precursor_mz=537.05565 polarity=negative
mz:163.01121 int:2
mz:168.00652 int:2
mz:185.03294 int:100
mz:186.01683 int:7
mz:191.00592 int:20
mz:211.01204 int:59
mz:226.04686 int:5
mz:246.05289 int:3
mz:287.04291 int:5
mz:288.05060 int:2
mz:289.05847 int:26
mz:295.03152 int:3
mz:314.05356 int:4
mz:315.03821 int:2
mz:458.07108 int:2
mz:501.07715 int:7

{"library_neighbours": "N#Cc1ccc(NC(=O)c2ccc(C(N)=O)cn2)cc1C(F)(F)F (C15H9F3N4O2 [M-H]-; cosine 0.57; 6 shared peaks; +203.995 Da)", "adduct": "[M+Cl]-", "formula": "C24H12F6N4O2", "precursor_ion": "C24H12ClF6N4O2-", "fragments": "501.07715 C24H11F6N4O2-; 211.01204 C9H2F3N2O-; 191.00592 C9HF2N2O-; 186.01683 C8H3F3NO-; 185.03294 C8H4F3N2-", "neutral_losses": "ClH (hydrogen chloride) to 501.07715", "smiles": "N#Cc1ccc(NC(=O)c2cccc(C(=O)Nc3ccc(C#N)c(C(F)(F)F)c3)c2)cc1C(F)(F)F", "name": "DJ-V-159", "instrument": "Orbitrap ID-X", "collision_energy": "60% (normalized)"}
